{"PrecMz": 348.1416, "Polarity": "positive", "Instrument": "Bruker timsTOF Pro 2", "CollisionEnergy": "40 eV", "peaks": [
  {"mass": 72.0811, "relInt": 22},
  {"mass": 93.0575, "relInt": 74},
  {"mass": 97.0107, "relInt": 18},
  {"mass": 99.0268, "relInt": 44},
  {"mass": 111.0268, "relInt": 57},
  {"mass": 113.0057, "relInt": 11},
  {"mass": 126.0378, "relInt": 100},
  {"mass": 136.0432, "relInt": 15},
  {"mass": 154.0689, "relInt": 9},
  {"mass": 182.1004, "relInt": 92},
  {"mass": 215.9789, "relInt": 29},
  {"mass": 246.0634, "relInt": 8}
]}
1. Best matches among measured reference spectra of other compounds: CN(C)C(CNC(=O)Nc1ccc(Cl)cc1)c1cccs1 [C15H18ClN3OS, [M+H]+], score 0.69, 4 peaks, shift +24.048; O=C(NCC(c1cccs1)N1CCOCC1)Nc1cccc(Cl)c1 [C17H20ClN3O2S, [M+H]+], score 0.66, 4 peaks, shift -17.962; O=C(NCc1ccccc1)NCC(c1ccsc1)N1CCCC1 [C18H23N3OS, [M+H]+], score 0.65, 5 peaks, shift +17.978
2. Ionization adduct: [M+H]+
3. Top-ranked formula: C14H25N3O3S2
4. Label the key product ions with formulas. 246.0634 C10H16NO2S2+; 215.9789 C7H6NO3S2+; 136.0432 C4H10NO2S+; 126.0378 C6H8NS+; 111.0268 C6H7S+; 99.0268 C5H7S+; 97.0107 C5H5S+; 72.0811 C4H10N+
5. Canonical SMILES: CCN(CC)S(=O)(=O)c1ccc(CCNC(=O)NC(C)C)s1
